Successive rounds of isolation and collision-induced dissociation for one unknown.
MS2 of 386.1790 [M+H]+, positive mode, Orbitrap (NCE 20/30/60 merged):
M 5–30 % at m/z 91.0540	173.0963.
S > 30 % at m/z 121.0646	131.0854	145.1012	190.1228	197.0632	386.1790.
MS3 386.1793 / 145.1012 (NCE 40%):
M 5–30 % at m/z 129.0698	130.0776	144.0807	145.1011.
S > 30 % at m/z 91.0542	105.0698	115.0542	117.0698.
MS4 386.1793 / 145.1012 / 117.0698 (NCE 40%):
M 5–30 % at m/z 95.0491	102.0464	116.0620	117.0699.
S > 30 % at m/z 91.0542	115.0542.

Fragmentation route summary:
C22H28NO3S+, minus C11H15NO3S gives C11H13+, minus C2H4 gives C9H9+
Formula: C22H27NO3S
Smiles: CCS(=O)(=O)c1ccc(C(C)NC(=O)C2(c3cccc(C)c3)CCC2)cc1
